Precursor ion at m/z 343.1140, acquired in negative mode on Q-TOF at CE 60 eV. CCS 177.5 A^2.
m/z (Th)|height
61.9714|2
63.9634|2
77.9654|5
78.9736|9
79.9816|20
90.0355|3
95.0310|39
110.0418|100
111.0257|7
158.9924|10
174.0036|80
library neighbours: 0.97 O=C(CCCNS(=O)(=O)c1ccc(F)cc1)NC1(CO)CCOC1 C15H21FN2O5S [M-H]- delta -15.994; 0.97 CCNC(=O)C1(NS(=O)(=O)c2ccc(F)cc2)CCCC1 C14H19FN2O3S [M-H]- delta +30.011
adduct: [M-H]-
candidate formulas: C14H19F2N4O2P (-0.3 ppm), C15H27ClF2S2 (+0.6 ppm), C15H21FN2O4S (+1.9 ppm); 82 CHNOPSFCl formulas within 10 ppm
formula: C15H21FN2O4S
fragments: 174.0036 C6H5FNO2S-; 158.9924 C6H4FO2S-; 95.0310 C6H4F-; 79.9816 H2NO2S-; 78.9736 HNO2S-
smiles: CC1CN(C(=O)CCCNS(=O)(=O)c2ccc(F)cc2)CCO1
